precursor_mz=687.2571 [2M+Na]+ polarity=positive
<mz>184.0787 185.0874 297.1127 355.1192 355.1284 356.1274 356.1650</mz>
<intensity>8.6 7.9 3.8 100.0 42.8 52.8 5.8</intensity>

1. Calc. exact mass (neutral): 332.1336
2. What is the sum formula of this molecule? C18H18F2N2O2
3. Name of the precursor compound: N-(3,5-difluorophenyl)-2-(8-methoxy-1,2,3,4-tetrahydroquinolin-1-yl)acetamide
4. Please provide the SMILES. COc1cccc2c1N(CC(=O)Nc1cc(F)cc(F)c1)CCC2
5. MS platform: Bruker timsTOF Pro 2
6. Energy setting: 60 eV
7. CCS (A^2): 253.6
